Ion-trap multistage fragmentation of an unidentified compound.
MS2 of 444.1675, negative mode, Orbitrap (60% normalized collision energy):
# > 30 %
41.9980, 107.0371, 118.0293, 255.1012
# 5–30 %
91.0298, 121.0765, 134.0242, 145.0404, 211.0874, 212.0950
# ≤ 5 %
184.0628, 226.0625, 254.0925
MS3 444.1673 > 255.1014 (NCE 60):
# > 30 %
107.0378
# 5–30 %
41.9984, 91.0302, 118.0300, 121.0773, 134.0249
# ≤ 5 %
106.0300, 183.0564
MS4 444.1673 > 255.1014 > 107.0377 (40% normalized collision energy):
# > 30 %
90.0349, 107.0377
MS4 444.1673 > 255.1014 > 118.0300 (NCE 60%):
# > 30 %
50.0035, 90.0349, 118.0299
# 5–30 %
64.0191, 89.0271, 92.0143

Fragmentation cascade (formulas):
C24H22N5O4- -(C10H9N2O2)-> C14H13N3O2- -(C8H8N2O)-> C6H5NO-
C24H22N5O4- -(C10H9N2O2)-> C14H13N3O2- -(C7H9N2O)-> C7H4NO-
Name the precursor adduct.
[M-H]-
What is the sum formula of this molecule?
C24H23N5O4
Which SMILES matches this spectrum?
COc1ccc(-c2nnc(COc3ccc(NC(=O)c4n[nH]c5c4CCCC5)cc3)o2)cc1
